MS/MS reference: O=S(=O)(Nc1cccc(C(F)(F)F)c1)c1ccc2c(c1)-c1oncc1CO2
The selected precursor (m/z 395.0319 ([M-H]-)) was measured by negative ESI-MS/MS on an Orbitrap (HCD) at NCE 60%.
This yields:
342.0041/12, 314.0096/55, 171.0317/100, 160.0372/43, 159.0295/22, 145.0266/49
65.9979/40
